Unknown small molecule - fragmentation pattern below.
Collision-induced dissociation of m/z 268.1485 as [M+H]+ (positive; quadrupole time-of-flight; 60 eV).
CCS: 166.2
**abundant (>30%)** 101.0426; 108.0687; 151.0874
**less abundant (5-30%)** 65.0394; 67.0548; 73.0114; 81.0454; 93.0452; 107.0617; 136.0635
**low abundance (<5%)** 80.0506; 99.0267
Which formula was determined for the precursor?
C13H22N3OS+
Propose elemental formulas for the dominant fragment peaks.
151.0874 C8H11N2O+, 108.0687 C6H8N2+, 101.0426 C5H9S+
Elemental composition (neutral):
C13H21N3OS
What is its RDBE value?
5
Proposed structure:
CC(C)c1cc(C(=O)NCC2CCCS2)nn1C
